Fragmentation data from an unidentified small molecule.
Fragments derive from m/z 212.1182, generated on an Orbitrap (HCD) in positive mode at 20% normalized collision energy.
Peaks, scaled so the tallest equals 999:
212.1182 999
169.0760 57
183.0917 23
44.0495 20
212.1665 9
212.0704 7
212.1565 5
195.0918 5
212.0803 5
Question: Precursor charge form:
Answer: [M+H]+
Question: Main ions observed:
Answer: 169.0760 C11H9N2+
Question: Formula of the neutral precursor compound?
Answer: C13H13N3
Question: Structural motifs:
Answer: secondary amine, benzene ring, piperidine
Question: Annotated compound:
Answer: Varenicline
Question: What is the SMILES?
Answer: c1cnc2cc3c(cc2n1)C1CNCC3C1
